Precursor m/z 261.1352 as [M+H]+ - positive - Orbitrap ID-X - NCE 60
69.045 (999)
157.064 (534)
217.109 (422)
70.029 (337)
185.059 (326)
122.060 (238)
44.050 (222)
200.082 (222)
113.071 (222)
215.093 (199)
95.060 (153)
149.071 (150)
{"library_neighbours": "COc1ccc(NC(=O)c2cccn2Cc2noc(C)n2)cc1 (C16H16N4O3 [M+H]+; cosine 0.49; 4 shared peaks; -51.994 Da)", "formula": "C13H16N4O2", "fragments": "217.109 C11H13N4O+; 157.064 C9H7N3+; 122.060 C7H8NO+", "class": "Benzene and substituted derivatives / Aniline and substituted anilines", "groups": "alcohol, methoxy, aniline nitrogen, benzene ring, pyrimidine", "name": "Cardiogenol C", "smiles": "COc1ccc(Nc2nccc(NCCO)n2)cc1"}
